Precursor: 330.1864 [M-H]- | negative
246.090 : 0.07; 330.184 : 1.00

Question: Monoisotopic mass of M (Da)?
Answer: 331.1936
Question: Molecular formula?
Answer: C23H25NO
Question: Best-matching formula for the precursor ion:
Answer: C23H24NO-
Question: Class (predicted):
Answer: Carbazoles
Question: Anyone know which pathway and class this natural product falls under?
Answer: Alkaloids / Tryptophan alkaloids
Question: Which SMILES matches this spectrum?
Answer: CC(C)=CCCC1(C)C=Cc2c(c(C)cc3c2[nH]c2ccccc23)O1
Question: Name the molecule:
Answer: C23H25NO
Question: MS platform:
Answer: Orbitrap ID-X
Question: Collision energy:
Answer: NCE 20%
